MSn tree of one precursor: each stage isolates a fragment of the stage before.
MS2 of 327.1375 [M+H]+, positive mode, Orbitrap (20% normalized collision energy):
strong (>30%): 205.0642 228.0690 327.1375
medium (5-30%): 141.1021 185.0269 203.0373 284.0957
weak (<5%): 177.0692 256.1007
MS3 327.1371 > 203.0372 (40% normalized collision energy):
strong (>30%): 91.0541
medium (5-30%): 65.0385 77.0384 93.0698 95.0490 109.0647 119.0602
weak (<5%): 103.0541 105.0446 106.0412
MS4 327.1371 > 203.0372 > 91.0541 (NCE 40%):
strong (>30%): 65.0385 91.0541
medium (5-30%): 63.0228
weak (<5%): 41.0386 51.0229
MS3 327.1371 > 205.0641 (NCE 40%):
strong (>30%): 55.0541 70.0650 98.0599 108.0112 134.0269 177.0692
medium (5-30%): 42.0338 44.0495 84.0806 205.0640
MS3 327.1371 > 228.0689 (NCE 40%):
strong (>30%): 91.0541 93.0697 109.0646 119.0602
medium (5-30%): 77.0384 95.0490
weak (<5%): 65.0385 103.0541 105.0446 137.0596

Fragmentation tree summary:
C15H23N2O4S+ -(C8H10O)-> C7H13N2O3S+
C15H23N2O4S+ -(C5H9NO)-> C10H14NO3S+
{"formula": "C15H22N2O4S", "smiles": "COc1ccc(C)cc1S(=O)(=O)N(C)CC(=O)N1CCCC1"}
